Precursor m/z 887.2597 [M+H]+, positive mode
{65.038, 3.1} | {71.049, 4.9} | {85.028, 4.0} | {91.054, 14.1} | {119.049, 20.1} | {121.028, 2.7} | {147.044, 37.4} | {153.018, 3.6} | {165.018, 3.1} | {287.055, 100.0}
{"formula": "C42H46O21", "rdbe": "20", "np_class": "Shikimates and Phenylpropanoids > Flavonoids > Flavonols", "smiles": "CC1OC(OCC2OC(Oc3c(-c4ccc(O)cc4)oc4cc(OC5OC(C)C(O)C(O)C5O)cc(O)c4c3=O)C(O)C(O)C2OC(=O)C=Cc2ccc(O)cc2)C(O)C(O)C1O", "instrument": "Orbitrap ID-X", "collision_energy": "60% (normalized)"}
